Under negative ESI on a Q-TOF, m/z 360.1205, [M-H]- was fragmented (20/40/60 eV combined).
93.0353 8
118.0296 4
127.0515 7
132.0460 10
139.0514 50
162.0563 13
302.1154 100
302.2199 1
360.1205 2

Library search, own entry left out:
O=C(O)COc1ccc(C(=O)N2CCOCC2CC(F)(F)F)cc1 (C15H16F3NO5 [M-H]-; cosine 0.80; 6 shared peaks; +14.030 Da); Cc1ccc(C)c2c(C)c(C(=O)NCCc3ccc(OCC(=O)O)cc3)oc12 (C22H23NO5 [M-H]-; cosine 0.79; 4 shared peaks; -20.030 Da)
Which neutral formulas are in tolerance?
C17H19N3O6 (+1.1 ppm), C15H24NO7P (-3.5 ppm), C23H20FNS (-6.3 ppm), C11H23ClF2N5O2P (+8.8 ppm); 87 CHNOPSFCl formulas within 10 ppm
Formula:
C17H19N3O6
Which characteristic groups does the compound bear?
carboxylic acid; amide; imide; urea; benzene ring; piperazine
What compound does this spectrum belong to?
2-(4-{2-ethyl-1,3-dioxo-octahydroimidazo[1,5-a]pyrazine-7-carbonyl}phenoxy)acetic acid
Annotation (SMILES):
O=C1N(CC)C(=O)C2CN(C(=O)c3ccc(OCC(=O)O)cc3)CCN12
